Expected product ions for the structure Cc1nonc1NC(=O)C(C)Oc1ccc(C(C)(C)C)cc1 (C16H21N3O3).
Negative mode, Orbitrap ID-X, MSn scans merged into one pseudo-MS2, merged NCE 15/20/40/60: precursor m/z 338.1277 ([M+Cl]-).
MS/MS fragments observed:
> 30 % | 149.0970 [C10H13O-],111.0199 [C4H3N2O2-],302.1508 [C16H20N3O3-]
5–30 % | 41.9983 [CNO-],261.1241,133.0658 [C9H9O-]
≤ 5 % | 67.0300 [C3H3N2-],245.1291,95.0249,173.1081
